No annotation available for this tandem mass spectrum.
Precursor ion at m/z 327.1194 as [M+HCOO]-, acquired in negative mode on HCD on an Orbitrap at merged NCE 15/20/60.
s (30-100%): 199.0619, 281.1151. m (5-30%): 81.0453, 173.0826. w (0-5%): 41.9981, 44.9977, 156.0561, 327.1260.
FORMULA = C14H14N6O
GROUPS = amide, benzene ring, pyrazole
SMILES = n1c(-c2cccc(NC(=O)c3cnn(C)c3)c2)n[nH]c1C
